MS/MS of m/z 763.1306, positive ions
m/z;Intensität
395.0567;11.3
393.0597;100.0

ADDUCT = [2M+Na]+
FORMULA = C17H14ClF3N2O2
INSTRUMENT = Bruker timsTOF Pro 2
COLLISION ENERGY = stepped 20/40/60 eV
CCS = 251.0
